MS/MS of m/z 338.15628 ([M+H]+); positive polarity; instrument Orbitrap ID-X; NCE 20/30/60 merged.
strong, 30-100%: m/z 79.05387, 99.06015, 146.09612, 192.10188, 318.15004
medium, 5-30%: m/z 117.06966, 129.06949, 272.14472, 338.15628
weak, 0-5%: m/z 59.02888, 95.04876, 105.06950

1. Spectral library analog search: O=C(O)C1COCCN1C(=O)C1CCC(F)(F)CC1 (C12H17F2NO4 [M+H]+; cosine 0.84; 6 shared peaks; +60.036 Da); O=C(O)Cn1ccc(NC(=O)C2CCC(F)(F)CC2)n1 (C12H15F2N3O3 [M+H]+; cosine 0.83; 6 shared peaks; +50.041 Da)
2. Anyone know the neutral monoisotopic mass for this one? 337.1489
3. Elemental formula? C18H21F2NO3
4. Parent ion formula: C18H22F2NO3+
5. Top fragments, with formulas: 318.15004 C18H21FNO3+; 272.14472 C17H19FNO+; 192.10188 C11H14NO2+; 146.09612 C10H12N+; 129.06949 C10H9+; 117.06966 C9H9+; 99.06015 C6H8F+; 79.05387 C6H7+
6. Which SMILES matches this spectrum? O=C(C1CCC(F)(F)CC1)N1CCC(C(=O)O)(c2ccccc2)C1
